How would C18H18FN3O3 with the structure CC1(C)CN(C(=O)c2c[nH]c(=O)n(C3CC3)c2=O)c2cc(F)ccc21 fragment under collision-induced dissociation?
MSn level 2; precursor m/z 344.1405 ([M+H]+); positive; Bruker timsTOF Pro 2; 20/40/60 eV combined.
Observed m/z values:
          mz    abundance   assignment
    344.1425          307 C18H19FN3O3+
    197.0563           23
    179.0462          704    C8H7N2O3+
    166.1037          999    C10H13FN+
    136.0406           21
    124.0567          240      C7H7FN+
    111.0564          109
    108.0455           29
     96.0090           30
     84.0454           53
     68.9981           21
Collision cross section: 180.4
